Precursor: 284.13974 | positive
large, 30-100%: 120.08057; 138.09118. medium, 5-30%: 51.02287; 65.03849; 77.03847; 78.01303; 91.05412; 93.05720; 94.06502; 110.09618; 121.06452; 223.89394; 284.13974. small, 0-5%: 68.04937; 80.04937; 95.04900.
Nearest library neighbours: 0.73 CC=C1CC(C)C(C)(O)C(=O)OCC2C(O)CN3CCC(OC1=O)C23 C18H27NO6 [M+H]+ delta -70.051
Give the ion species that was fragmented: [M+H-H2O]+
Neutral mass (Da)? 301.1426
Best-fit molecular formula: C16H19N3O3
What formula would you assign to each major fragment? 138.09118 C8H12NO+, 120.08057 C8H10N+, 110.09618 C7H12N+, 93.05720 C6H7N+, 65.03849 C5H5+
Is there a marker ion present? 77.03847 = phenyl
What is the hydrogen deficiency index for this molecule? 9
Molecular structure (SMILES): O=C(CC1NCCCC1O)Cn1cnc2ccccc2c1=O
State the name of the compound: Febrifugine
Producing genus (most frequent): Hydrangea
Instrument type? Orbitrap ID-X, MSn scans merged into one pseudo-MS2
Which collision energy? merged NCE 20/30/40/60
